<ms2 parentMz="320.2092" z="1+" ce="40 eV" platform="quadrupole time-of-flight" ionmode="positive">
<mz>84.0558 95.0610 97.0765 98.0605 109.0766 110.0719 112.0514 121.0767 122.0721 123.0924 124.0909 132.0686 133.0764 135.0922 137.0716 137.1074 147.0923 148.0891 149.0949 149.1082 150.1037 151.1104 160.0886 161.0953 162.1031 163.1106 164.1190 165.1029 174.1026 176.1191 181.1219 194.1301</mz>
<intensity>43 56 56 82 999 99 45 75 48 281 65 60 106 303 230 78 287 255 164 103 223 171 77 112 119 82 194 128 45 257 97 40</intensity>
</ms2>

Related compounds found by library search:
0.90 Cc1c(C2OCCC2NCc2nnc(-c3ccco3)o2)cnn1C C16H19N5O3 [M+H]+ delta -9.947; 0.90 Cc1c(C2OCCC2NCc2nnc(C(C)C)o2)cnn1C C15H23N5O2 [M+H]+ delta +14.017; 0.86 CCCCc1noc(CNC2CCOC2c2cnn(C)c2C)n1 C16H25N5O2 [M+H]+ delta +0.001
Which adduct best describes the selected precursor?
[M+H]+
Which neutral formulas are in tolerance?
C15H30ClN3O2 (-2.3 ppm), C16H25N5O2 (+3.4 ppm), C13H29N5O2S (-7.1 ppm), C15H29NO6 (+7.6 ppm), C11H23F2N9 (-7.9 ppm); 12 CHNOPSFCl formulas within 10 ppm
Identify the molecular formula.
C16H25N5O2
Which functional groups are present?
secondary amine, pyrazole
Structure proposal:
CCCCc1nc(CNC2CCOC2c2cnn(C)c2C)no1
